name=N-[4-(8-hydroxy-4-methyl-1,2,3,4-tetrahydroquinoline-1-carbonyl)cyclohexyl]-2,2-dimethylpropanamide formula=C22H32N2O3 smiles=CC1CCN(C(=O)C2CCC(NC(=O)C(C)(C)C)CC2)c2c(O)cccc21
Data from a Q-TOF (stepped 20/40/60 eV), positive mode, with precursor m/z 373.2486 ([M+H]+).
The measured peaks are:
STRONG (over 30%): 164.1074. MEDIUM (5 to 30%): 81.0705 102.0920 122.0605 136.0761 148.0761 162.0554 182.1543 190.0866 210.1490 272.1649 373.2490. WEAK (up to 5%): 79.0549 144.0448 162.0919.
